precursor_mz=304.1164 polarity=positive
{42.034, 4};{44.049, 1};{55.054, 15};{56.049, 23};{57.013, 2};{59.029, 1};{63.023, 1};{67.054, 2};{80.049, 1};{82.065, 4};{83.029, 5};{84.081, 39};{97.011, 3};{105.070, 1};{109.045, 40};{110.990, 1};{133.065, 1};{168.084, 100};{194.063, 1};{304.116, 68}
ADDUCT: [M+H]+
FORMULA: C17H18FNOS
DIAGNOSTIC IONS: 109.045 = fluorobenzyl; 84.081 = tetrahydropyridinium (piperidine type)
SMILES: O=C(Cc1ccc(F)cc1)N1CCC(c2ccsc2)CC1
INSTRUMENT: Orbitrap ID-X, MSn scans merged into one pseudo-MS2
COLLISION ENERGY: stepped or merged NCE 20/30/40/60
